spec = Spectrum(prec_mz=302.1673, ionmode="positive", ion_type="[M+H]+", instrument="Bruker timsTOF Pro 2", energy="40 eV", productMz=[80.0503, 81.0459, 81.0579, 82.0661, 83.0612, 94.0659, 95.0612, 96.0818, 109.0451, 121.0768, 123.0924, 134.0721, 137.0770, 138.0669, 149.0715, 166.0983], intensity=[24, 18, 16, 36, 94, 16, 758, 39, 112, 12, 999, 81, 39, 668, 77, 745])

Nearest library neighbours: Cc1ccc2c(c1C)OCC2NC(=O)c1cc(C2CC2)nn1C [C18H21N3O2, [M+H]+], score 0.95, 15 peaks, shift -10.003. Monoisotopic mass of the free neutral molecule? 301.1590. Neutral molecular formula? C17H20FN3O. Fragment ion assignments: 166.0983 C8H12N3O+, 149.0715 C8H9N2O+, 138.0669 C6H8N3O+, 109.0451 C7H6F+, 83.0612 C4H7N2+. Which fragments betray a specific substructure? 109.0451 = fluorobenzyl. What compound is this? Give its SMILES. c1(C(=O)NC(C)(C)c2ccccc2F)cc(C2CC2)n(C)n1. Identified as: 5-cyclopropyl-N-[2-(2-fluorophenyl)propan-2-yl]-1-methyl-1H-pyrazole-3-carboxamide.
